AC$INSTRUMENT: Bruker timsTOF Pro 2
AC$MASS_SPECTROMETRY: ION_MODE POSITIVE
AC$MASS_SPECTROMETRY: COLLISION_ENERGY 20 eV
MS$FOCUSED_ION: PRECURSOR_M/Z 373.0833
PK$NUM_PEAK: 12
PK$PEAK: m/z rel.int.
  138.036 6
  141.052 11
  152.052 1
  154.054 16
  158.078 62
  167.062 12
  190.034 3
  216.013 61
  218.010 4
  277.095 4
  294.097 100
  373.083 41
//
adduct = [M+H]+
candidate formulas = C16H15F3N2O3S (+1.3 ppm), C9H19ClF2N2O9 (+3.5 ppm), C21H12N2O5 (+3.8 ppm); 167 CHNOPSFCl formulas within 10 ppm
formula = C16H15F3N2O3S
fragments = 294.097 C15H13F3N2O+, 277.095 C15H12F3N2+, 216.013 C8H7FNO3S+, 190.034 C7H9FNO2S+
groups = amide, aniline nitrogen, sulfonamide, benzene ring, aryl fluoride
name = N-[2-(2,5-difluorophenyl)ethyl]-5-fluoro-2-methanesulfonamidobenzamide
smiles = CS(=O)(=O)Nc1ccc(F)cc1C(=O)NCCc1cc(F)ccc1F
